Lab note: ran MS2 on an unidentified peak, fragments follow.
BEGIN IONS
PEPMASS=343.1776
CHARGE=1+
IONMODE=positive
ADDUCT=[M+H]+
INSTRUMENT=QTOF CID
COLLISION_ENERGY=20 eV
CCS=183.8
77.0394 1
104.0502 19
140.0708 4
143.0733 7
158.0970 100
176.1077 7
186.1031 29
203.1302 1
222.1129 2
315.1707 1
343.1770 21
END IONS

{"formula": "C18H22N4O3", "smiles": "CC(C)(NC(=O)C1CCC(C(=O)O)C1)c1cn(-c2ccccc2)nn1", "name": "rac-(1R,3S)-3-{[2-(1-phenyl-1H-1,2,3-triazol-4-yl)propan-2-yl]carbamoyl}cyclopentane-1-carboxylic acid"}
